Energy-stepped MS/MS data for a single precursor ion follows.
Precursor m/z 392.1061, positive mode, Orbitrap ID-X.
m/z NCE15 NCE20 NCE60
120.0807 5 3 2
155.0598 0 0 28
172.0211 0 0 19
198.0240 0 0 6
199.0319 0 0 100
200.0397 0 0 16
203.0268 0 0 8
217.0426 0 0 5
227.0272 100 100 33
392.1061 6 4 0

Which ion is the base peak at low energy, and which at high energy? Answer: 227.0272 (C12H7N2OS+) and 199.0319 (C11H7N2S+), respectively.
Precursor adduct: [M+H]+. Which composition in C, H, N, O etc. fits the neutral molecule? C21H17N3O3S. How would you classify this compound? Organic acids and derivatives > Carboxylic acids and derivatives > Amino acids, peptides, and analogues. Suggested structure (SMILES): O=C(NC(Cc1ccccc1)C(=O)O)c1ccc2nc(-n3cccc3)sc2c1.
